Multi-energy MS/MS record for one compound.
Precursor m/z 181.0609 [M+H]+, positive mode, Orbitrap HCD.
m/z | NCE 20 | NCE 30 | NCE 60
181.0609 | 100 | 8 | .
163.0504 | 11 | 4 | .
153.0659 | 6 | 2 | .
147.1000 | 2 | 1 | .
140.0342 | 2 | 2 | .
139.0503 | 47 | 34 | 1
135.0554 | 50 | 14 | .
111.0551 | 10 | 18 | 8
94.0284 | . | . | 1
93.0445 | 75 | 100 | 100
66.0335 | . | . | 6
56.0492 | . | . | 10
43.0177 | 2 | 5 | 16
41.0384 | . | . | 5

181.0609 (C8H9N2O3+) rules the low-energy spectrum, and 93.0445 (C5H5N2+) rules the high-energy one.
1. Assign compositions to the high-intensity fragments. 163.0504 C8H7N2O2+, 139.0503 C6H7N2O2+, 135.0554 C7H7N2O+, 111.0551 C5H7N2O+, 93.0445 C5H5N2+, 43.0177 C2H3O+
2. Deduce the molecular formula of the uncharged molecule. C8H8N2O3
3. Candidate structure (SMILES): CC(=O)Nc1cccc(C(=O)O)n1
4. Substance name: 6-Acetamidopicolinic acid
